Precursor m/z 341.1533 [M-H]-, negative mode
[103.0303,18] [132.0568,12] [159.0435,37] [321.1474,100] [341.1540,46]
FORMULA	C17H19FN6O
FRAGMENTS	321.1474 C17H17N6O-, 132.0568 C7H6N3-, 103.0303 C6H3N2-
GROUPS	amide, tertiary amine, nitrile, pyridine, pyrrolidine, imidazole
SMILES	Cn1ccnc1CN1CC(F)CC1CNC(=O)c1ccc(C#N)cn1
INSTRUMENT	Bruker timsTOF Pro 2
COLLISION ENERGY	20/40/60 eV combined
CCS	182.1
